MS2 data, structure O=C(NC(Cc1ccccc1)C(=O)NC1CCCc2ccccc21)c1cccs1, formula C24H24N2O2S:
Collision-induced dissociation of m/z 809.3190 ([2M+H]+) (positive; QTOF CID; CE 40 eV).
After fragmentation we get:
131.086:54 C10H11+; 148.113:6 C10H14N+; 230.061:4; 258.059:100 C14H12NO2S+
